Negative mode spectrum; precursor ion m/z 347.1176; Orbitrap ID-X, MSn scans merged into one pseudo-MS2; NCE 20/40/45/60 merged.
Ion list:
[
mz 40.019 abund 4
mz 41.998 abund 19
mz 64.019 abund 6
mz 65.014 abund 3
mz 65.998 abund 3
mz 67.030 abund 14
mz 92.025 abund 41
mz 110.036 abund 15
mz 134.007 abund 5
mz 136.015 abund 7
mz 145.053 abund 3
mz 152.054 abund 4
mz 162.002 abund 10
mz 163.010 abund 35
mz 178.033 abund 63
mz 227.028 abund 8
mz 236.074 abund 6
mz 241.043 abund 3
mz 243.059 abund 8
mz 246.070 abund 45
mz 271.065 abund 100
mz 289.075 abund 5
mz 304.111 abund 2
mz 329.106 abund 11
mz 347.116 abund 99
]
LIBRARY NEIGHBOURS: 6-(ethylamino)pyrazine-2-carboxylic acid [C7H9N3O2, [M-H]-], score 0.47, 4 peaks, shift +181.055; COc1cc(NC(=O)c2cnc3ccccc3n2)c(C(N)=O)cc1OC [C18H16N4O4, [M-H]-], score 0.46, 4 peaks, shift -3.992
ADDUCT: [M-H]-
CANDIDATE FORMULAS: C19H16F4N2 (-0.2 ppm), C16H20N4O3S (-2.1 ppm), C10H19F3N4O6 (-2.3 ppm); 45 CHNOPSFCl formulas within 5 ppm
FORMULA: C16H20N4O3S
FRAGMENTS: 271.065 C13H11N4OS-, 246.070 C12H12N3OS-, 178.033 C9H8NOS-
DIAGNOSTIC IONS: 41.998 = cyanate
SMILES: CC1(C)Cc2c(sc(NC(=O)c3ccn[nH]3)c2C(N)=O)C(C)(C)O1
